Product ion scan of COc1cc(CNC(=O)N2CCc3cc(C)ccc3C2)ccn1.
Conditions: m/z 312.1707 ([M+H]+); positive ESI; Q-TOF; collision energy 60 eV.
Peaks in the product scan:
63.0230; 13% "C5H3+" | 78.0341; 12% "C5H4N+" | 80.0495; 15% "C5H6N+" | 90.0341; 41% "C6H4N+" |
91.0416; 8% "C6H5N+" | 91.0543; 8% "C7H7+" | 94.0526; 9% "C5H6N2+" | 105.0450; 37% "C6H5N2+" |
106.0286; 8% "C6H4NO+" | 119.0857; 12% "C9H11+" | 122.0480; 8% "C6H6N2O+" | 123.0686; 65% "C7H9NO+" |
133.0405; 100% "C7H5N2O+" | 137.0716; 11% "C7H9N2O+" | 150.0434; 30% "C7H6N2O2+" | 165.0668; 88% "C8H9N2O2+"
CCS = 177.5
